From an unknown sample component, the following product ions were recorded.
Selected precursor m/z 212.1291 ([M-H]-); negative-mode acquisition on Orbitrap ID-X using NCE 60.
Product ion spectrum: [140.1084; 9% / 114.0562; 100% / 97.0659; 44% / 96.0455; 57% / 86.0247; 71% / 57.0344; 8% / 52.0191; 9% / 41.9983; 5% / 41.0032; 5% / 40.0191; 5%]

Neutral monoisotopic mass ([M-H]-): 212.1291 + 1.0073 = 213.1364 Da
There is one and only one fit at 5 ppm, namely C11H19NO3 (error -0.5 ppm, RDBE 3).
MS2 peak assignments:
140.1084 C8H14NO-, loss of C3H4O2
114.0562 C5H8NO2-, loss of C6H10O
97.0659 C6H9O-, loss of C5H9NO2
96.0455 C5H6NO-, loss of C6H12O2
86.0247 C3H4NO2-, loss of C8H14O
57.0344 C3H5O-, loss of C8H13NO2
52.0191 C3H2N-, loss of C8H16O3
41.9983 CNO-, loss of C10H18O2; cyanate
40.0191 C2H2N-, loss of C9H16O3
Substructures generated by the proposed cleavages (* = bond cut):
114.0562 *NC1(C(=O)O)CCC1
97.0659 *C(=O)CC(C)(C)C
What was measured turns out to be CC(C)(C)CC(=O)NC1(C(=O)O)CCC1, i.e. C11H19NO3.
